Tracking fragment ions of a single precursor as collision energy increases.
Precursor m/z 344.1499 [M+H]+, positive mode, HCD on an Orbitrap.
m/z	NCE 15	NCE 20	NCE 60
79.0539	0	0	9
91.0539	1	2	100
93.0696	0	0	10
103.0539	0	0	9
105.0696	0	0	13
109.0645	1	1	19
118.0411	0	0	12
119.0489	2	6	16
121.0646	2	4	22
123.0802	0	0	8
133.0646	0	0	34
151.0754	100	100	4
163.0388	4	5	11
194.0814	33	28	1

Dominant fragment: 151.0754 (C9H11O2+) at low energy, 91.0539 (C7H7+) at high energy.
- What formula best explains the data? C19H21NO5
- SMILES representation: COc1ccc(C(CO)N(C)C(=O)c2cc(C(=O)O)ccc2C)cc1
